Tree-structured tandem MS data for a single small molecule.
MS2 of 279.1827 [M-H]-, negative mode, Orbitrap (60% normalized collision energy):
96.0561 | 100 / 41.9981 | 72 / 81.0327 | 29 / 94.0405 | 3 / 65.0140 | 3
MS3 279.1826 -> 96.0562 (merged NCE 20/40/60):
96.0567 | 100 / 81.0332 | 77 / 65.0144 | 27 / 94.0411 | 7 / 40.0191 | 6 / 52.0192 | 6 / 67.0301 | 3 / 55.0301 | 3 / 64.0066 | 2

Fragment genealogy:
C14H23N4O2- -(C10H17NO2)-> C4H6N3-
1. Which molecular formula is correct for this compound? C14H24N4O2
2. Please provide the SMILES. Cn1nccc1NC(=O)NC(C)(CO)C1CCCCC1
3. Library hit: 1-(2-cyclohexyl-1-hydroxypropan-2-yl)-3-(1-methyl-1H-pyrazol-5-yl)urea
